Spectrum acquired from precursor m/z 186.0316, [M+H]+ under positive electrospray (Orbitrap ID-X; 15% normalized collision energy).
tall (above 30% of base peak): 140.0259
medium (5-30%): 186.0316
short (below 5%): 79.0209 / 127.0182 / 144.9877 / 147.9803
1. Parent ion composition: C8H9ClNO2+
2. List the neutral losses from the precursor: CH2O2 (formic acid (or H2O + CO)) to 140.0259
3. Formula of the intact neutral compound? C8H8ClNO2
4. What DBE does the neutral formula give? 5
5. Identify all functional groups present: carboxylic acid, aniline nitrogen, benzene ring, aryl chloride
6. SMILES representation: c1(NCC(=O)O)ccc(Cl)cc1
